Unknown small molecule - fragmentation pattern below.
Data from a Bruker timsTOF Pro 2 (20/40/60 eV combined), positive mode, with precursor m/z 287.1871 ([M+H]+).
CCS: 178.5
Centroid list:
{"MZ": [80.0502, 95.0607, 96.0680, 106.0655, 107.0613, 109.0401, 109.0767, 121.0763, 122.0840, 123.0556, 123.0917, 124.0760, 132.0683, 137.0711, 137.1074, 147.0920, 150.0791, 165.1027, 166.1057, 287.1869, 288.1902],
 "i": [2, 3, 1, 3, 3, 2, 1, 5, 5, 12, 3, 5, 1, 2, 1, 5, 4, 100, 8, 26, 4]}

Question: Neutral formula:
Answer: C16H22N4O
Question: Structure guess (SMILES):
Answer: CCc1cnccc1NC(=O)c1cn(C)nc1C(C)(C)C
Question: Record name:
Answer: 3-tert-butyl-N-(3-ethylpyridin-4-yl)-1-methyl-1H-pyrazole-4-carboxamide
